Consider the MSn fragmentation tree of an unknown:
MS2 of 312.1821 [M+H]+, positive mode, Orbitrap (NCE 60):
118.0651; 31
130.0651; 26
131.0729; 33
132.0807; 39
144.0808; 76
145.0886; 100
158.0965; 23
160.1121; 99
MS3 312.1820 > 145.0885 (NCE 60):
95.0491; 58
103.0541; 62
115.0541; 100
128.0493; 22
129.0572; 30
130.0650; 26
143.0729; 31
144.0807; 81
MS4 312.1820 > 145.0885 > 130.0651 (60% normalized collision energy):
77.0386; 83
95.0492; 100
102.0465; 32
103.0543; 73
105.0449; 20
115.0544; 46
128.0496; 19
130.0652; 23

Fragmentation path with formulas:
C17H22N5O+ -(C7H11N4O)-> C10H11N+ -(CH3)-> C9H8N+
1. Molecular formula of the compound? C17H21N5O
2. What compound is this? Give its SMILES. CN(C)c1ccc(C2(C(=O)N3CC(n4cncn4)C3)CC2)cc1
